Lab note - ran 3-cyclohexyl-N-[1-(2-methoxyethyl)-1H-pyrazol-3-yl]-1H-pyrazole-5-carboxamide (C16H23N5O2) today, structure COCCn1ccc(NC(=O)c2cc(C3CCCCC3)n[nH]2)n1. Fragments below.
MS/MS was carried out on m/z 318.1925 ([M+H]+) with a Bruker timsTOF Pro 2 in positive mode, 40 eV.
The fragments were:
>30%:
177.1029 [C10H13N2O+]
5-30%:
300.1828 [C16H22N5O+], 142.0980 [C6H12N3O+]
<5%:
110.0719 [C5H8N3+]
Collision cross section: 181.7
